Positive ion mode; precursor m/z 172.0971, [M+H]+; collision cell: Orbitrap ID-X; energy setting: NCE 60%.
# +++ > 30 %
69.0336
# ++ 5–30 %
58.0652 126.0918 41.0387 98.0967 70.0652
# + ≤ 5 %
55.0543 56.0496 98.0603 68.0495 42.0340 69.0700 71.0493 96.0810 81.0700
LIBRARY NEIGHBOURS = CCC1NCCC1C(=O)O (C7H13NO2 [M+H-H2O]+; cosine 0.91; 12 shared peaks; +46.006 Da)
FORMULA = C8H13NO3
FRAGMENTS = 126.0918 C7H12NO+; 98.0967 C6H12N+; 69.0336 C4H5O+; 58.0652 C3H8N+; 41.0387 C3H5+
DIAGNOSTIC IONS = 70.0652 = pyrrolinium (proline/pyrrolidine immonium)
SMILES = CCC(C(=O)O)N1CCCC1=O
